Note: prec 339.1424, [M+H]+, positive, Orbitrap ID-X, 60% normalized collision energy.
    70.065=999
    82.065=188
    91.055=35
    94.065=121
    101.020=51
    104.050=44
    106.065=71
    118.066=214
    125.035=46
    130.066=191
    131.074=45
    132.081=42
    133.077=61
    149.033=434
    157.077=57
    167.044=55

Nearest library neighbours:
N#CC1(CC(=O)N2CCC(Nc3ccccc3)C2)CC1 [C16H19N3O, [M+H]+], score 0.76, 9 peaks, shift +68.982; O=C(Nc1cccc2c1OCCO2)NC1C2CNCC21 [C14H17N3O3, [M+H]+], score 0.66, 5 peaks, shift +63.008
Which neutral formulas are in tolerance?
C10H19FN6O6 (+0.3 ppm), C16H17F3N4O (-1.0 ppm), C11H23N4O6P (-1.2 ppm); 28 CHNOPSFCl formulas within 5 ppm
Candidate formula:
C16H17F3N4O
Write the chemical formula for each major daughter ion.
149.033 C5H4F3N2+; 118.066 C8H8N+; 70.065 C4H8N+
What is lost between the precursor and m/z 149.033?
C11H14N2O
Candidate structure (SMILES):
O=C(Cn1ccc(C(F)(F)F)n1)N1CCC(Nc2ccccc2)C1
